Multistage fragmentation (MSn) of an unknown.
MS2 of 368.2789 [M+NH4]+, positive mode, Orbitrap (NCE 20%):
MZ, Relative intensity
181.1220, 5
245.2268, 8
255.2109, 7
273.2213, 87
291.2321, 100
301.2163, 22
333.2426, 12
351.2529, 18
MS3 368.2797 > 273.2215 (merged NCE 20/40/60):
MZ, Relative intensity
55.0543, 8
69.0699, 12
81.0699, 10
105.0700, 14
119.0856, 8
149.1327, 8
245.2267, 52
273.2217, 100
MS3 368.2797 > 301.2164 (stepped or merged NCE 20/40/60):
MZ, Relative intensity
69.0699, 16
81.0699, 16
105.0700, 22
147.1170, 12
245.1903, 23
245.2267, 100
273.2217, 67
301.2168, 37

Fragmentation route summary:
C21H38NO4+ -(C2H9NO3)-> C19H29O+
C21H38NO4+ -(CH9NO2)-> C20H29O2+
- Formula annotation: C21H34O4
- Compound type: Diterpenoids
- Give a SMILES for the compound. C=C1CCC2C(C)(C(=O)OC)CCCC2(C)C1CCC(C)CC(=O)O
- Give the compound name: 1-Naphthalenepentanoic acid, decahydro-5-(methoxycarbonyl)-beta,5,8a-trimethyl-2-methylene-
- Primary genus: Pinus
